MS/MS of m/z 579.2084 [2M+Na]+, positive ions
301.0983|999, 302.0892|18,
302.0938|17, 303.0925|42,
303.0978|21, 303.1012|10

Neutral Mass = 278.1089
Formula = C14H18N2O2S
Precursor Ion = C28H36N4NaO4S2+
Fragments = 301.0983 C14H18N2NaO2S+
Instrument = Bruker timsTOF Pro 2
Collision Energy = 20 eV
Ccs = 238.9
